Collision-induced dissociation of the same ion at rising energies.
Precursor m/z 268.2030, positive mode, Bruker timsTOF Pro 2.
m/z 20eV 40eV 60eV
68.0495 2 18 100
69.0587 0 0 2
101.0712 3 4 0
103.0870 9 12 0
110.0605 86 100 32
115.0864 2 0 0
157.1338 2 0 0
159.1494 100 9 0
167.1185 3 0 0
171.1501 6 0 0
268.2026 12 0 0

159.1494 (C8H19N2O+) rules the low-energy spectrum, and 68.0495 (C4H6N+) rules the high-energy one.
1. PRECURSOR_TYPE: [M+H]+
2. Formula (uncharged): C14H25N3O2
3. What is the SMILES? CCN(CC(=O)NC(C)(C)C)Cc1c(C)noc1C
